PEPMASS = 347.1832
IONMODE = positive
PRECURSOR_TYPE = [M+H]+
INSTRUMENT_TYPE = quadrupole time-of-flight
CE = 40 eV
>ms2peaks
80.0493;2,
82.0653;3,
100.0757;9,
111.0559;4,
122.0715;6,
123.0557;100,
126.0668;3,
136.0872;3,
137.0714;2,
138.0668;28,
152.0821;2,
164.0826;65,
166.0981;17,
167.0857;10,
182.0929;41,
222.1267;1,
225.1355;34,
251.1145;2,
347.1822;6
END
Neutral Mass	346.1753
Candidate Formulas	C16H22N6O3 (+1.7 ppm), C14H27N4O4P (-3.1 ppm), C11H28F2N6S2 (-7.4 ppm), C9H27FN8OS2 (+7.5 ppm); 49 CHNOPSFCl formulas within 10 ppm
Formula	C16H22N6O3
Precursor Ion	C16H23N6O3+
Fragments	182.0929 C8H12N3O2+, 164.0826 C8H10N3O+, 123.0557 C6H7N2O+
Smiles	CCc1cc(C(=O)N2CCOC(CNc3nccn(C)c3=O)C2)[nH]n1
Name	3-({[4-(3-ethyl-1H-pyrazole-5-carbonyl)morpholin-2-yl]methyl}amino)-1-methyl-1,2-dihydropyrazin-2-one
